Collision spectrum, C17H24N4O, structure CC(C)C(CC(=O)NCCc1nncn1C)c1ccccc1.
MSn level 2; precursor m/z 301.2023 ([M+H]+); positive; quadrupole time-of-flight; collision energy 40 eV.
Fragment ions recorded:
91.055 51 "C7H7+"
98.072 62 "C4H8N3+"
105.070 4 "C8H9+"
110.072 100 "C5H8N3+"
127.098 76 "C5H11N4+"
133.102 8 "C10H13+"
